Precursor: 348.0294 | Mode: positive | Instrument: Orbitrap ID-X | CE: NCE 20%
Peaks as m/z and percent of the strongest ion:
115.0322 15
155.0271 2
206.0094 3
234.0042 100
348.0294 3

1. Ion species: [M+H]+
2. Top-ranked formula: C15H13N3OS3
3. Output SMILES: Cc1csc(NC(=O)CSc2nc(-c3ccccc3)cs2)n1
4. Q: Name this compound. N-(4-methyl-1,3-thiazol-2-yl)-2-[(4-phenyl-1,3-thiazol-2-yl)sulfanyl]acetamide
